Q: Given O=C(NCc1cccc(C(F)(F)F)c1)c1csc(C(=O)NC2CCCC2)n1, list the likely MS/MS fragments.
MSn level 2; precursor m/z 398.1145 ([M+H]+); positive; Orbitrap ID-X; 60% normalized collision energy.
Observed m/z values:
[
69.0694 = 4 C5H9+,
109.0446 = 5 C7H6F+,
111.9849 = 3 C4H2NOS+,
116.0491 = 3 C8H6N+,
129.9955 = 14,
159.0415 = 100 C8H6F3+,
173.0021 = 4,
241.0646 = 4
]
